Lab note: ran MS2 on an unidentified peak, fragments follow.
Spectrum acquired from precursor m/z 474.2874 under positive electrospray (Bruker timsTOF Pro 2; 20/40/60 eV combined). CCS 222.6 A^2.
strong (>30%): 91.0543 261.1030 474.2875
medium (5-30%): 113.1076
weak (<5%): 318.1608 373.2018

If [M+H]+ is correct, the neutral compound is 474.2874 - 1.0073 = 473.2801 Da.
formula_candidates=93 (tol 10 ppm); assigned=C28H35N5O2; error=+2.2 ppm; rdbe=14
Working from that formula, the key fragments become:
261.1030 C17H13N2O+, loss of C11H23N3O
113.1076 C6H13N2+, loss of C22H23N3O2
91.0543 C7H7+, loss of C21H29N5O2; benzyl/tropylium
Structural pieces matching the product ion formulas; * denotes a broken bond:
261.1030 *C(=O)c1cn(Cc2ccccc2)nc1-c1ccccc1
113.1076 *CN1CCCN(*)CC1
91.0543 *Cc1ccccc1
Top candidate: 2-[4-(1-benzyl-3-phenyl-1H-pyrazole-4-carbonyl)-1,4-diazepan-1-yl]-N-tert-butylacetamide, C28H35N5O2, SMILES CC(C)(C)NC(=O)CN1CCCN(C(=O)c2cn(Cc3ccccc3)nc2-c2ccccc2)CC1
